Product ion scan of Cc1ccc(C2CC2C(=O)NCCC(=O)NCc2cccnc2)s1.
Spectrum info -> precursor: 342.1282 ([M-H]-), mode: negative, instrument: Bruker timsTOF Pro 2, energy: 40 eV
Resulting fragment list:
78.0347 <35> 92.0506 <7> 105.0446 <5> 106.0664 <100> 137.0423 <6> 149.0719 <41> 161.0718 <16> 180.0476 <12>
CCS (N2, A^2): 188.6
